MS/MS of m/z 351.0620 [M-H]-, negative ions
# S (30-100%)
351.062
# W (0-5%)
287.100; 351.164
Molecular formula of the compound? C16H14F2N2O3S. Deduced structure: CN1C(=O)CCc2cc(NS(=O)(=O)c3cc(F)cc(F)c3)ccc21. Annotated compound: 3,5-difluoro-N-(1-methyl-2-oxo-1,2,3,4-tetrahydroquinolin-6-yl)benzene-1-sulfonamide. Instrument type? Orbitrap ID-X. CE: 20% (normalized).
